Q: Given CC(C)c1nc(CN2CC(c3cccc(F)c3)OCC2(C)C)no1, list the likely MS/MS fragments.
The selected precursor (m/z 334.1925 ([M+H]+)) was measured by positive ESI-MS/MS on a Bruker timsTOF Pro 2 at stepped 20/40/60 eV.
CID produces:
less abundant (5-30%): 77.039 [C6H5+],109.045 [C7H6F+],122.052 [C8H7F+],133.045 [C9H6F+],135.048 [C8H6FN+],148.056 [C9H7FN+],192.095 [C10H11FN3+]
abundant (30-100%): 103.055 [C8H7+],123.061 [C8H8F+],150.072 [C9H9FN+],222.130 [C13H17FNO+],334.193 [C18H25FN3O2+]
